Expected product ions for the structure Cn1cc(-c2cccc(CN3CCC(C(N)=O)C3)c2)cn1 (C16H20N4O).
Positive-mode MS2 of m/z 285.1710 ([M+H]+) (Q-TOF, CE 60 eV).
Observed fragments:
LESS ABUNDANT (5-30%)	77.039 [C6H5+]; 129.058 [C9H7N+]; 171.092 [C11H11N2+]
ABUNDANT (above 30% of base peak)	103.055 [C8H7+]; 115.055 [C9H7+]; 130.065 [C9H8N+]; 155.061 [C10H7N2+]
